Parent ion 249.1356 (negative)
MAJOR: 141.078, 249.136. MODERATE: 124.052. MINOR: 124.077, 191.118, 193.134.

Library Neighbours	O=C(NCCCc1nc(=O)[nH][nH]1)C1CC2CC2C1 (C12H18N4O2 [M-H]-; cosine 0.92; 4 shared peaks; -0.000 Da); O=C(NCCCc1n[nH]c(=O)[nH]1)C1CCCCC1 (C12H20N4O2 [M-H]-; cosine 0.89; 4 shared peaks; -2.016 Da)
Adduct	[M-H]-
Formula	C12H18N4O2
Fragments	141.078 C5H9N4O-; 124.077 C7H10NO-; 124.052 C5H6N3O-
Groups	amide
Smiles	CC1CC2(C(=O)NCCCc3nc(=O)[nH][nH]3)CC12
Instrument	Bruker timsTOF Pro 2
Collision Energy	20 eV
Ccs	160.2
